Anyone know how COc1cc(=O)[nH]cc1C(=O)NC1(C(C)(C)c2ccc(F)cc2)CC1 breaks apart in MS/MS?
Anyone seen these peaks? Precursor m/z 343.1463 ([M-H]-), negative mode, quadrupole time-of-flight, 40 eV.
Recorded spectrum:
343.148|0.16 "C19H20FN2O3-"; 327.116|0.04 "C18H16FN2O3-"; 313.099|0.05 "C17H14FN2O3-"; 219.078|0.13 "C11H11N2O3-"; 206.068|0.03 "C10H10N2O3-"; 205.062|0.06 "C10H9N2O3-"; 191.046|0.29 "C9H7N2O3-"; 151.027|0.08 "C7H5NO3-"; 150.019|0.17 "C7H4NO3-"; 137.011|0.05 "C6H3NO3-"; 136.004|0.15 "C6H2NO3-"; 124.040|1.00 "C6H6NO2-"; 122.024|0.11 "C6H4NO2-"; 109.017|0.49 "C5H3NO2-"; 81.022|0.07 "C4H3NO-"
Ion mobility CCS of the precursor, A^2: 187.0
